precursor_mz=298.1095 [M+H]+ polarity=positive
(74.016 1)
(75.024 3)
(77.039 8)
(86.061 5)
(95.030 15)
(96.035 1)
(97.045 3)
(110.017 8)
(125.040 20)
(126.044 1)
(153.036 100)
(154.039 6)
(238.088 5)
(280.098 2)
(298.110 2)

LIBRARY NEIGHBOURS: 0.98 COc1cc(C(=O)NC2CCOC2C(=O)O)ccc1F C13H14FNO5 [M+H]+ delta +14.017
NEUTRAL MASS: 297.1013
CANDIDATE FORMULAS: C15H12FN5O (-1.2 ppm), C14H16FNO5 (+3.3 ppm), C11H20FNO5S (-8.1 ppm), C15H15N5S (-8.7 ppm); 31 CHNOPSFCl formulas within 10 ppm
FORMULA: C14H16FNO5
FRAGMENTS: 238.088 C12H13FNO3+; 153.036 C8H6FO2+; 125.040 C7H6FO+; 110.017 C6H3FO+; 95.030 C6H4F+
GROUPS: carboxylic acid, amide, methoxy, benzene ring, morpholine, aryl fluoride
SMILES: COc1cc(C(=O)N2CCOCC2CC(=O)O)ccc1F
INSTRUMENT: Bruker timsTOF Pro 2
COLLISION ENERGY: 20/40/60 eV combined
CCS: 163.9
